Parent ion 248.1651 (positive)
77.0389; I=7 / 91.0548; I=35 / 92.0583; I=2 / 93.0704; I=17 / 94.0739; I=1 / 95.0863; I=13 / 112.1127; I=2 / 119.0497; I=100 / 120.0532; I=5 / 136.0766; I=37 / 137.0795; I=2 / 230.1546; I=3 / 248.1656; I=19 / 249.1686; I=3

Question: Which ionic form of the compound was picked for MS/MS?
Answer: [M+H]+
Question: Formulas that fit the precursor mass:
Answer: C8H21N7S (-0.4 ppm), C12H22FNO3 (-2.2 ppm), C15H21NO2 (+2.4 ppm), C8H18FN7O (+8.6 ppm); 5 CHNOPSFCl formulas within 10 ppm
Question: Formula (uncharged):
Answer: C15H21NO2
Question: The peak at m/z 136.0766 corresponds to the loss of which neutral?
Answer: C7H12O
Question: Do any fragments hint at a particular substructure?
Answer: 77.0389 = phenyl
Question: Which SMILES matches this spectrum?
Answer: Cc1ccc(C(=O)NC2CCC(CO)CC2)cc1
Question: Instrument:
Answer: Bruker timsTOF Pro 2
Question: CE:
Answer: stepped 20/40/60 eV
Question: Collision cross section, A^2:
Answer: 160.8
